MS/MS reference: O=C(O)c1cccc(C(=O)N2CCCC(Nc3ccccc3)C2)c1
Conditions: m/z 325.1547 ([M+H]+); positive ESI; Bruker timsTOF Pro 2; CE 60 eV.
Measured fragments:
high (above 30% of base peak): 149.025	121.029 | mid (5-30%): 103.019	93.034	65.039 | low (below 5%): 75.024
